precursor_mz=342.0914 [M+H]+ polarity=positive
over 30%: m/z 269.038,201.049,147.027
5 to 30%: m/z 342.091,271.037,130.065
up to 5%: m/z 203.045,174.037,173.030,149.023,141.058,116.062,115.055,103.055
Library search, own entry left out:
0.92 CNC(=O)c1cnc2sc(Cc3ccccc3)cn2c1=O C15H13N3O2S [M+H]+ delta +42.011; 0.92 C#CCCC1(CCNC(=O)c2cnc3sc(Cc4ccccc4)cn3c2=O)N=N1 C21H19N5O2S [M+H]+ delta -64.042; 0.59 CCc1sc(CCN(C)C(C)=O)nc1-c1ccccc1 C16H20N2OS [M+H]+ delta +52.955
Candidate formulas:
C17H15N3O3S (+2.1 ppm), C9H19F3NO7P (-2.9 ppm), C13H19Cl2F2N3O (-9.4 ppm); 85 CHNOPSFCl formulas within 10 ppm
Based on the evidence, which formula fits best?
C17H15N3O3S
Groups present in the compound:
amide, alcohol, benzene ring, thiazole, pyrimidine
Output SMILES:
c1(Cc2cn3c(=O)c(C(=O)N4CC(O)C4)cnc3s2)ccccc1
Instrument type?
Bruker timsTOF Pro 2
CE:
20/40/60 eV combined
Collision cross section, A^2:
180.8
